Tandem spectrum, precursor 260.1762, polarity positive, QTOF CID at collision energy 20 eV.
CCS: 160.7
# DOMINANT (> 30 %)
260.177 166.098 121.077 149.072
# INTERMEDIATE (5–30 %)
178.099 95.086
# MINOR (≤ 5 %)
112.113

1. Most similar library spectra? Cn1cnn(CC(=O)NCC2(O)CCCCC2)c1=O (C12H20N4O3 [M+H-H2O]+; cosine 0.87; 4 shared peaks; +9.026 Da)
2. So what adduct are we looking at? [M+H]+
3. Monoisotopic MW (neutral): 259.1685
4. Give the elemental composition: C15H21N3O
5. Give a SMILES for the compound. [nH]1ncc2c1CC(C(=O)NCCC1=CCCC1)CC2
